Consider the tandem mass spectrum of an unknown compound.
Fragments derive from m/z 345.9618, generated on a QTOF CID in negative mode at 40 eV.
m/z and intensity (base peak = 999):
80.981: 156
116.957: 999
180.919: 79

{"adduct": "[M-H]-", "formula": "C12H10ClNO5S2", "groups": "carboxylic acid; phenol; sulfonamide; benzene ring; thiophene; aryl chloride", "smiles": "O=C(O)C(NS(=O)(=O)c1ccc(Cl)s1)c1ccc(O)cc1"}
